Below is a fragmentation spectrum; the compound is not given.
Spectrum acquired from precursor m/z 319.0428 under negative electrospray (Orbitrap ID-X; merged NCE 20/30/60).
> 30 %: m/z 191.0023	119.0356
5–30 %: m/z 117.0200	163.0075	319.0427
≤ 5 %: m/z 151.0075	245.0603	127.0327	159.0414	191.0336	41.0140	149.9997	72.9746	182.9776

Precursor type [M-H]-; M(neutral) = 319.0428 + 1.0073 = 320.0501 Da.
The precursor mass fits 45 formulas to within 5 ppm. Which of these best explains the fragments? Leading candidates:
C14H13ClN4OS +0.7 ppm, 98%
C9H10F2N6O3S -0.7 ppm, 100%
C13H13N4O2PS +1.2 ppm, 98%
C11H14ClFN4O2S -2.9 ppm, 98%
C12H12N6OS2 -4.1 ppm, 99%
Result: C12H12N6OS2 (-4.1 ppm, RDBE 10). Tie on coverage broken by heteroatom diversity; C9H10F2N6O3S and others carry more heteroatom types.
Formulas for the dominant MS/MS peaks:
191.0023 C7H3N4OS-, loss of C5H8N2S
163.0075 C6H3N4S-, loss of C6H8N2OS
151.0075 C5H3N4S-, loss of C7H8N2OS
127.0327 C5H7N2S-, loss of C7H4N4OS
119.0356 C5H3N4-, loss of C7H8N2OS2
117.0200 C5HN4-, loss of C7H10N2OS2
The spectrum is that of N-(4,5-dimethyl-1,3-thiazol-2-yl)-2-(7H-purin-6-ylsulfanyl)acetamide, C12H12N6OS2, SMILES Cc1nc(NC(=O)CSc2ncnc3nc[nH]c23)sc1C.
